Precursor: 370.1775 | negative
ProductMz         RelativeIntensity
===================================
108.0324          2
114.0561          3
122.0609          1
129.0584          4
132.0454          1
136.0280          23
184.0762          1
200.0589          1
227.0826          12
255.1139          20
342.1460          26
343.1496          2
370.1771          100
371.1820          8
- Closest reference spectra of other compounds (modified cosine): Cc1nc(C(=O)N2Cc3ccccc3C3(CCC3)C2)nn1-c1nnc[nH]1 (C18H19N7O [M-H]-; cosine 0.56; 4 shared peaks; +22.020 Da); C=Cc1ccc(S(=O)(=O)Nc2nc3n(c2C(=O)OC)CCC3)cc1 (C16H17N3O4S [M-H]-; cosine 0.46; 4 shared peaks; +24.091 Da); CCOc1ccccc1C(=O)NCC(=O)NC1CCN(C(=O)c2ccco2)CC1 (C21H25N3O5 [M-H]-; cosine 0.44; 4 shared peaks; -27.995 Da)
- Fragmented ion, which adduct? [M-H]-
- Assigned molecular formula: C20H25N3O4
- MS2 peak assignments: 342.1460 C18H20N3O4-, 255.1139 C15H15N2O2-, 136.0280 C6H4N2O2-
- RDBE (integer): 10
- What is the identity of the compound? 2-cyclobutyl-N-(4-{[(1-hydroxybutan-2-yl)carbamoyl]methyl}phenyl)-1,3-oxazole-4-carboxamide
- Elucidated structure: CCC(CO)NC(=O)Cc1ccc(NC(=O)c2coc(C3CCC3)n2)cc1
- Instrument: Bruker timsTOF Pro 2
- Which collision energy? 20/40/60 eV combined
- CCS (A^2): 201.7
